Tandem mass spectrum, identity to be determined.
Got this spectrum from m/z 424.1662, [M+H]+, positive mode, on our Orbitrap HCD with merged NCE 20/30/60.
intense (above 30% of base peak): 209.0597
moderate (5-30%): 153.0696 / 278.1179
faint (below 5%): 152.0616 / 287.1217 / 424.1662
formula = C26H21N3O3
groups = amide, ketone, benzene ring, pyrrolidine
smiles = O=C(c1ccccc1)c1ccccc1C(=O)N1CCC(Oc2cnc3ccccc3n2)C1
